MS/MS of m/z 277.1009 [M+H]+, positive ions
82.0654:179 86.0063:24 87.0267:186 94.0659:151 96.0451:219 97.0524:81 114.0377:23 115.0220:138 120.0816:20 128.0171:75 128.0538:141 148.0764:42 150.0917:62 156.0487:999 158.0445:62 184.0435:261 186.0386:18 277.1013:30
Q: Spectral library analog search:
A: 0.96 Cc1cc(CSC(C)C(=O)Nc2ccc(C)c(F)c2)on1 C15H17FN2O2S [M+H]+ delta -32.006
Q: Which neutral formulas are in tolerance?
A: C14H16N2O2S (+1.4 ppm), C11H20ClF3S (+3.6 ppm), C7H16F3N4O2P (-9.7 ppm); 35 CHNOPSFCl formulas within 10 ppm
Q: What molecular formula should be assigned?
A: C14H16N2O2S
Q: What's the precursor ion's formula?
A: C14H17N2O2S+
Q: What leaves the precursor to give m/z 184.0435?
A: C6H7N
Q: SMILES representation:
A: Cc1cc(CSC(C)C(=O)Nc2ccccc2)on1
Q: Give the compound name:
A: 2-{[(3-methyl-1,2-oxazol-5-yl)methyl]sulfanyl}-N-phenylpropanamide
Q: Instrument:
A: Bruker timsTOF Pro 2
Q: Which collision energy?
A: 20 eV
Q: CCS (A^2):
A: 158.1
